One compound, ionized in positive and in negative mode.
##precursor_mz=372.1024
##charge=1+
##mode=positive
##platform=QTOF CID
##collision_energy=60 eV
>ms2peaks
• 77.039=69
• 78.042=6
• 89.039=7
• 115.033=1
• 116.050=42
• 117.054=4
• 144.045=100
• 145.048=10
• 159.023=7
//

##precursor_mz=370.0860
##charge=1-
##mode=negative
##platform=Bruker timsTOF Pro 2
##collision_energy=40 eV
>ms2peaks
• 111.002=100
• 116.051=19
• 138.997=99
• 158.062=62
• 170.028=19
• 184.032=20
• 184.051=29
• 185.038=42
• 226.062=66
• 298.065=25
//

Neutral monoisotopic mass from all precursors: 371.0951 from 372.1024 as [M+H]+, 371.0933 from 370.0860 as [M-H]-.
1. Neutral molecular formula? C18H17N3O4S
2. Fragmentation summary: from the [M+H]+ precursor, 144.045 C9H6NO+, 116.050 C8H6N+, 77.039 C6H5+
3. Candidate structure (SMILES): CCOC(=O)c1sc(NC(=O)c2c(-c3ccccc3)noc2C)nc1C
